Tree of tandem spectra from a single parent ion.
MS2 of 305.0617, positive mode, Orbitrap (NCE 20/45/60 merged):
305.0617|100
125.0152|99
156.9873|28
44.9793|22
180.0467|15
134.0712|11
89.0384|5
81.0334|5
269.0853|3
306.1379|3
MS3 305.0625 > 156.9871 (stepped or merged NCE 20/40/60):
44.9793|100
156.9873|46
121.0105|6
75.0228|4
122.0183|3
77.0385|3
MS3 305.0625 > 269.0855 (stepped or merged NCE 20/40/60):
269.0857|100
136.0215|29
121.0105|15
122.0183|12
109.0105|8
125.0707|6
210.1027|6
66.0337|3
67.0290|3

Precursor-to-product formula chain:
C14H14ClN4S+ -(C7H8N4)-> C7H6ClS+
C14H14ClN4S+ -(ClH)-> C14H13N4S+
{"adduct": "[M+H]+", "formula": "C14H13ClN4S", "smiles": "Cc1cc(C)n2c(SCc3ccccc3Cl)nnc2n1"}
